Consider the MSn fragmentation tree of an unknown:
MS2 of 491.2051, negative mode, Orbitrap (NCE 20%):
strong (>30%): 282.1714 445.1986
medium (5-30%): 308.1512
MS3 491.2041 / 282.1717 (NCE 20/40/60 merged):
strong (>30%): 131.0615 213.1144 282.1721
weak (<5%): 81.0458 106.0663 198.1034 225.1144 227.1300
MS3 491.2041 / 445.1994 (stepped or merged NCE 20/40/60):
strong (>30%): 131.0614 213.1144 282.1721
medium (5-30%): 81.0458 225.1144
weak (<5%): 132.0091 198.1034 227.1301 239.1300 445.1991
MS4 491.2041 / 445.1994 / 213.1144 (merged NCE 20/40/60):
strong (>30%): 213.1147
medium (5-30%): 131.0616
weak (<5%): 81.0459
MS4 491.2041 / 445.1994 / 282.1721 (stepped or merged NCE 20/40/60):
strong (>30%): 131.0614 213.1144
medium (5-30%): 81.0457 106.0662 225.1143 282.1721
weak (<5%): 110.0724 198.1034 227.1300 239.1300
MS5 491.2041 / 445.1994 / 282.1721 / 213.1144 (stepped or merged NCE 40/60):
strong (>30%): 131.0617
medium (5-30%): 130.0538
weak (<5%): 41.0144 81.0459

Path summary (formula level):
C25H27N6O5-, minus CH2O2 gives C24H25N6O3-, minus C12H12N2O3 gives C12H13N4-
C25H27N6O5-, minus CH2O2 gives C24H25N6O3-, minus C8H5NO3 gives C16H20N5-, minus C4H7N gives C12H13N4-
1. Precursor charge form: [M+HCOO]-
2. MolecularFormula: C24H26N6O3
3. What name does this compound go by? N-(2H-1,3-BENZODIOXOL-5-YL)-4-{6-METHYL-2-[(4-METHYLPHENYL)AMINO]PYRIMIDIN-4-YL}PIPERAZINE-1-CARBOXAMIDE
4. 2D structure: Cc1ccc(Nc2nc(C)cc(N3CCN(C(=O)Nc4ccc5c(c4)OCO5)CC3)n2)cc1
